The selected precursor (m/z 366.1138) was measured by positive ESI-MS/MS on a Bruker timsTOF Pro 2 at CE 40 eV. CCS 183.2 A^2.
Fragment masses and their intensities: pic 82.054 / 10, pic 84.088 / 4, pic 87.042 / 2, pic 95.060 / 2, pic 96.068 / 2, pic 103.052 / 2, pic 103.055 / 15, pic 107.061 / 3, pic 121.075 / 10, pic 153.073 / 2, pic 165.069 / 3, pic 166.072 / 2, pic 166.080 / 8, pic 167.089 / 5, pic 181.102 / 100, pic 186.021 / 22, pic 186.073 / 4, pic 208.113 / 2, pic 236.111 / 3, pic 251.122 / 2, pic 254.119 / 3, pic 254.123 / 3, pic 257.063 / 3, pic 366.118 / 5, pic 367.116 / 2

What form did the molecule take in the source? [M+Na]+. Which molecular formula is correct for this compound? C19H21NO3S. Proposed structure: CC(NC(=O)C1CCS(=O)(=O)C1)(c1ccccc1)c1ccccc1.
